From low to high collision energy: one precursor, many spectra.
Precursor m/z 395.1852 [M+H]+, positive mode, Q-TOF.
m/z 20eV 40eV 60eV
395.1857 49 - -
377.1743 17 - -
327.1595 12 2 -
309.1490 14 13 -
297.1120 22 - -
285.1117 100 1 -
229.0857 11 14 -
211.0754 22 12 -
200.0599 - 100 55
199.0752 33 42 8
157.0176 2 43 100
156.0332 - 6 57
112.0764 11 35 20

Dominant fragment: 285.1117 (C12H18ClN4O2+) at low energy, 157.0176 (C6H6ClN2O+) at high energy.
FRAGMENTS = 377.1743 C19H26ClN4O2+, 327.1595 C15H24ClN4O2+, 309.1490 C15H22ClN4O+, 297.1120 C13H18ClN4O2+, 285.1117 C12H18ClN4O2+, 200.0599 C8H11ClN3O+, 157.0176 C6H6ClN2O+, 156.0332 C6H7ClN3+
FORMULA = C19H27ClN4O3
SMILES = Cc1c(Cl)c(C(=O)N2CCN(C(=O)C3CC3)C3(CCOCC3)CC2)nn1C
NAME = 10-(4-chloro-1,5-dimethyl-1H-pyrazole-3-carbonyl)-7-cyclopropanecarbonyl-3-oxa-7,10-diazaspiro[5.6]dodecane
